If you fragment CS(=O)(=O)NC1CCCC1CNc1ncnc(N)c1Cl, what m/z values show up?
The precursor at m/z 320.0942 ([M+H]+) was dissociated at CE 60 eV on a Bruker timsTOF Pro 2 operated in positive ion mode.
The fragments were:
m/z|Int.|Ion
77.0401|10.0|C6H5+
79.0554|32.4|C6H7+
81.0710|40.8|C6H9+
98.0972|12.1|C6H12N+
100.9909|37.5|
117.0096|6.3|
118.0177|74.8|
129.0099|31.1|
144.0208|19.0|
144.0348|7.4|
145.0283|96.1|
157.0284|100.0|
158.0364|7.3|
169.0278|7.5|C6H6ClN4+
171.0444|23.5|
185.0606|14.2|
Collision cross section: 167.1
